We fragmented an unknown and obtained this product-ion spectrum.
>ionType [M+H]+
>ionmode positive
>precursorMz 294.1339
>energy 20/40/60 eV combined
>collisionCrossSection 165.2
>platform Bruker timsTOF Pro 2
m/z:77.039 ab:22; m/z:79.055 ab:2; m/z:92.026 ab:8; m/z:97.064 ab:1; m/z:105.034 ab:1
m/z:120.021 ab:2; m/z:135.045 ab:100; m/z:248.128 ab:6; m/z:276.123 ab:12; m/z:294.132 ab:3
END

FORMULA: C15H19NO5
SMILES: COc1ccccc1C(=O)NCC1(C(=O)O)CCOCC1
